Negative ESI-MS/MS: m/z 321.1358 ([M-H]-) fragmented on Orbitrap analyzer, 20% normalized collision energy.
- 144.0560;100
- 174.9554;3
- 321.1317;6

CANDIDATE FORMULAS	C18H18N4O2 (+0.3 ppm), C10H19F5N4O2 (+0.8 ppm), C7H21ClF2N8O2 (-4.1 ppm); 20 CHNOPSFCl formulas within 5 ppm
FORMULA	C18H18N4O2
SMILES	COc1ccc(C(=O)NCCn2ccnc2-c2cccnc2)cc1
